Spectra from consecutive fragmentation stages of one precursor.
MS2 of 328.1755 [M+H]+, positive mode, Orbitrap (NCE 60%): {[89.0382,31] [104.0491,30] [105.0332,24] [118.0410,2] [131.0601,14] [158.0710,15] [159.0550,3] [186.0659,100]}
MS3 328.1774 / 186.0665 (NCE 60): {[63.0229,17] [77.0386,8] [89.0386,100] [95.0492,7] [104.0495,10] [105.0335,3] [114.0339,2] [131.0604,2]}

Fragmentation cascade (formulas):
C17H22N5O2+, minus C7H14N2O gives C10H8N3O+
1. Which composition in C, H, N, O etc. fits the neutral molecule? C17H21N5O2
2. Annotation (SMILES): CN(C)C(=O)C1CCCN1C(=O)c1ccc(Cn2cncn2)cc1
